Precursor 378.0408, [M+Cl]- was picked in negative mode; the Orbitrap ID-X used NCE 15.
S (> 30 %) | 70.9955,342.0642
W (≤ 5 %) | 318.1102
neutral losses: ClH (hydrogen chloride) to 342.0642
formula: C13H12F3N5OS
smiles: Cc1nnsc1C(=O)NC1CN(c2cc(C(F)(F)F)ccn2)C1
